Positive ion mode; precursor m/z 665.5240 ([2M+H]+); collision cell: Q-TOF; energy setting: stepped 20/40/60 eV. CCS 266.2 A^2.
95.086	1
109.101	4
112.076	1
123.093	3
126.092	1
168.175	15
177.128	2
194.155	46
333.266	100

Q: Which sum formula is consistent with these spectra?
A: C19H32N4O
Q: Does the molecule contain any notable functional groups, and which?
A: urea; pyrazole
Q: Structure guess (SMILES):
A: CC(Cc1cnn(C)c1)NC(=O)N1CCCC2(CCCCC2)CC1
